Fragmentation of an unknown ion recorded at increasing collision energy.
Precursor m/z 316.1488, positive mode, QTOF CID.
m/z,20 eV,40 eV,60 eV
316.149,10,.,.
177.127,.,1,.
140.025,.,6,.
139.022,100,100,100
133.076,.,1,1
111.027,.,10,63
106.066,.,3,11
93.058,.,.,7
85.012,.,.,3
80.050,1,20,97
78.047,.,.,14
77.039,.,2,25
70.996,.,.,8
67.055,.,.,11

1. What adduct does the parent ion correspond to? [M+H]+
2. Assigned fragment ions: 139.022 C7H7OS+, 111.027 C6H7S+, 106.066 C7H8N+, 80.050 C5H6N+, 77.039 C6H5+, 67.055 C5H7+
3. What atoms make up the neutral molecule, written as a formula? C17H21N3OS
4. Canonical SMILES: Cc1cc(C(=O)N2CCN(Cc3ccncc3)CC2)c(C)s1
